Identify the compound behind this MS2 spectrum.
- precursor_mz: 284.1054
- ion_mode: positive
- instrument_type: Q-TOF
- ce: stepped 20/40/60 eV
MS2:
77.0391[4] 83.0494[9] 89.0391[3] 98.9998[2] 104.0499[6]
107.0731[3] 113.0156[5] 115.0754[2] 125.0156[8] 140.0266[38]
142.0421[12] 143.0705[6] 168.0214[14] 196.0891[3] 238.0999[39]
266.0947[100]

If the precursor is [M+H]+, then M = 284.1054 - 1.0073 = 283.0981 Da.
Note: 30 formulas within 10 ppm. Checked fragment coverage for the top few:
C9H15F2N3O5 +0.5 ppm, 84%
C14H18ClNO3 +2.1 ppm, 100%
C13H18NO4P +2.8 ppm, 100%
On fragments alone C14H18ClNO3 and C13H18NO4P are a draw. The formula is C14H18ClNO3 (+2.1 ppm, RDBE 6).
So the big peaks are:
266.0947 C14H17ClNO2+, loss of water (H2O)
238.0999 C13H17ClNO+, loss of formic acid (or H2O + CO) (CH2O2)
168.0214 C8H7ClNO+, loss of C6H12O2
143.0705 C7H11O3+, loss of C7H8ClN
142.0421 C7H9ClN+, loss of C7H10O3
140.0266 C7H7ClN+, loss of C7H12O3
125.0156 C7H6Cl+, loss of C7H13NO3; chlorobenzyl
104.0499 C7H6N+, loss of C7H13ClO3
83.0494 C5H7O+, loss of C9H12ClNO2
Match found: C14H18ClNO3 / Cc1ccc(NC(=O)CC(C)(C)CC(=O)O)cc1Cl
